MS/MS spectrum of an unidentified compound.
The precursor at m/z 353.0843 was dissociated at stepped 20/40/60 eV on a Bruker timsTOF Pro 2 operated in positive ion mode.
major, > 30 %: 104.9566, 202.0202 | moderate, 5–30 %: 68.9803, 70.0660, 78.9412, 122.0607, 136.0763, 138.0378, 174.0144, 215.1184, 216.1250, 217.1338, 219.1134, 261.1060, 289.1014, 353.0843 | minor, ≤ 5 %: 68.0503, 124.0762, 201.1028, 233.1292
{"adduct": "[M+H]+", "formula": "C15H17ClN4O2S", "smiles": "c1(OC)ccc(NC(=O)C2CCCN2Cc2nnsc2Cl)cc1"}
